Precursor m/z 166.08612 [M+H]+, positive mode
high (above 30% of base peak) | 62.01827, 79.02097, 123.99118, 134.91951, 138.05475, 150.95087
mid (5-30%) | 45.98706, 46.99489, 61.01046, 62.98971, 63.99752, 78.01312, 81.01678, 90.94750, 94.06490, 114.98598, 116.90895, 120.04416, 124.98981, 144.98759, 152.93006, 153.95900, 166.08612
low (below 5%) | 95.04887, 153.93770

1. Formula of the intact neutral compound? C9H11NO2
2. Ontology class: Benzenoids > Benzene and substituted derivatives > Benzoic acids and derivatives
3. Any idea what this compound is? benzocaine
4. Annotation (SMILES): CCOC(=O)c1ccc(N)cc1
5. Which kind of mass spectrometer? Orbitrap ID-X
6. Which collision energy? NCE 20/30 merged
